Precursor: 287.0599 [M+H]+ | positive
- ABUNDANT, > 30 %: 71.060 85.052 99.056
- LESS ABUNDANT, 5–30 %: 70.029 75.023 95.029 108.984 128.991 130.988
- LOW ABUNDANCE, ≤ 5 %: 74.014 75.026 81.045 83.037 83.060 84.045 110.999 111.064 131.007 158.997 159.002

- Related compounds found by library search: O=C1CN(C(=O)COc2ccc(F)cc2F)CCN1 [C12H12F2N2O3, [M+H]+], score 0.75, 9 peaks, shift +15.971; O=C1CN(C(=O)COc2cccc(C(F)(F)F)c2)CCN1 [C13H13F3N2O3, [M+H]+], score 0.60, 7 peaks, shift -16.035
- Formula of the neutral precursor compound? C12H12ClFN2O3
- Precursor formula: C12H13ClFN2O3+
- What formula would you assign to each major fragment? 99.056 C4H7N2O+; 85.052 C4H7NO+; 71.060 C3H7N2+
- Give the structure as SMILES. Fc1ccc(OCC(=O)N2CCNC(=O)C2)c(Cl)c1
- Best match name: 4-[2-(2-chloro-4-fluorophenoxy)acetyl]piperazin-2-one
- Instrument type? Bruker timsTOF Pro 2
- Which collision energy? 60 eV
- Collision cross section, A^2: 163.3
